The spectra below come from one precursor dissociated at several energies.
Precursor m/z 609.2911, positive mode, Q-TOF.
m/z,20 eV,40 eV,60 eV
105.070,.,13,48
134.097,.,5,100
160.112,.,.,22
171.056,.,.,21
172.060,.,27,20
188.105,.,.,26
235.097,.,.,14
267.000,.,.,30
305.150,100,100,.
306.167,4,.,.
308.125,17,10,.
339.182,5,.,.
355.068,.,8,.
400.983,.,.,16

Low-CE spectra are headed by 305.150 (C16H21N2O4+); high-CE spectra are headed by 134.097 (C9H12N+).
Precursor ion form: [2M+H]+
Which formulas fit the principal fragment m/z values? 305.150 C16H21N2O4+; 188.105 C12H14NO+; 172.060 C7H10NO4+; 171.056 C10H7N2O+; 160.112 C11H14N+; 134.097 C9H12N+; 105.070 C8H9+
Elemental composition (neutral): C16H20N2O4
Canonical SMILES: c1(CCN2CC(C(=O)N(C)CC(=O)O)CC2=O)ccccc1
